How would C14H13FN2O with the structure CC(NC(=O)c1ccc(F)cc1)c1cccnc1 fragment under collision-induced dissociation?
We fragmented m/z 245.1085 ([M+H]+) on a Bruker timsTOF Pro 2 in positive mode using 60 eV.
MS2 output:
high (above 30% of base peak): 95.0294
mid (5-30%): 74.0150	75.0229	77.0386	78.0337	80.0496	106.0653	107.0607	123.0244
low (below 5%): 79.0416	79.0537
